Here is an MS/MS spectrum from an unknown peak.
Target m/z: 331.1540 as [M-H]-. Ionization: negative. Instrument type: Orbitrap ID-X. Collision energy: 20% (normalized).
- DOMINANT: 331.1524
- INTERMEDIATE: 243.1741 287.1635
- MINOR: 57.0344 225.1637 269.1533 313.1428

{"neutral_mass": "332.1624", "fragments": "287.1635 C18H23O3-, 243.1741 C17H23O-", "neutral_losses": "CO2 (carbon dioxide) to 287.1635", "formula": "C19H24O5", "class": "Diterpenoids", "smiles": "O1C(=O)C2(C)C(O)CCC13C1CCC4CC1(CC4=C)C(C(=O)O)C32", "name": "Gibberellin A4", "reported_from": "Pisum sativum, Pinus sylvestris, Pinus attenuata, Gibberella fujikuroi and others"}
